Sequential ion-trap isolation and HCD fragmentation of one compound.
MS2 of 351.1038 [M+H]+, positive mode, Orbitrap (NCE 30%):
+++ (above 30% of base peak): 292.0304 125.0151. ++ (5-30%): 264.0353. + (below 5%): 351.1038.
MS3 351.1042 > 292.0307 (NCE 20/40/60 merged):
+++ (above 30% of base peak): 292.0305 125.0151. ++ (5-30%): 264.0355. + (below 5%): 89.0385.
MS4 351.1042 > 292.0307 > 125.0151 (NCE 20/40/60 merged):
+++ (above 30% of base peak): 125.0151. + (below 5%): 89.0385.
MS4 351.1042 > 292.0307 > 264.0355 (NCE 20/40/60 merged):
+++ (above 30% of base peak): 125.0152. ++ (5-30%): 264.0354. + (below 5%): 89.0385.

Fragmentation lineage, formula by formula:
C16H20ClN4OS+ -(C3H9N)-> C13H11ClN3OS+ -(C6H5N3OS)-> C7H6Cl+
C16H20ClN4OS+ -(C3H9N)-> C13H11ClN3OS+ -(CO)-> C12H11ClN3S+
{"formula": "C16H19ClN4OS", "smiles": "c1cc(Cl)ccc1CNc1cc(SCC(=O)NCCC)ncn1"}
